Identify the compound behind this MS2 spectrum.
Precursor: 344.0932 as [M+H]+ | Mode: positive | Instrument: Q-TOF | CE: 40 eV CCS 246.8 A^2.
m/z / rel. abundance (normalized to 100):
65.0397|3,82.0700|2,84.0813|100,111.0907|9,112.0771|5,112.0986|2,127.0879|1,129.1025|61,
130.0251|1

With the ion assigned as [M+H]+, the free molecule has mass 344.0932 - 1.0073 = 343.0859.
At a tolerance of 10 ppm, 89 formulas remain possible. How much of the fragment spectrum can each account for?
C10H16ClF2N5O4 +0.1 ppm, 99%
C15H19Cl2N3O2 +1.4 ppm, 98%
C14H13N7O2S +2.3 ppm, 99%
C10H21N3O6S2 -3.7 ppm, 99%
Tie-break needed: C15H19Cl2N3O2 = C14H13N7O2S on fragment coverage. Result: C15H19Cl2N3O2 (+1.4 ppm, RDBE 7).
Peak-by-peak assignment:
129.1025 C6H13N2O+, loss of C9H7Cl2NO
112.0771 C6H10NO+, loss of C9H10Cl2N2O
111.0907 C6H11N2+, loss of C9H9Cl2NO2
84.0813 C5H10N+, loss of C10H10Cl2N2O2; tetrahydropyridinium (piperidine type)
65.0397 C5H5+, loss of C10H15Cl2N3O2
Fragment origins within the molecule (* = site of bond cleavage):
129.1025 *NC1C(=O)NCCC1C
112.0771 *C1C(=O)NCCC1C
Candidate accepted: CC1CCNC(=O)C1NC(=O)NCCc1cc(Cl)cc(Cl)c1, C15H19Cl2N3O2.
